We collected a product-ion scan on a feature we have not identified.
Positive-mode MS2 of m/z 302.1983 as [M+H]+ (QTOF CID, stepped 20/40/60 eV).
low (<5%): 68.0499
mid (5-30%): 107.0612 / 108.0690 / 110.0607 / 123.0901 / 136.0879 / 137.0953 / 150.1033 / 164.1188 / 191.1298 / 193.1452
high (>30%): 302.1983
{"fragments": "150.1033 C8H12N3+; 110.0607 C6H8NO+; 108.0690 C6H8N2+", "formula": "C16H23N5O", "groups": "tertiary amine; aniline nitrogen; piperazine; pyrimidine", "smiles": "Cc1cc(N2CCN(Cc3c(C)noc3C)CC2)nc(C)n1"}
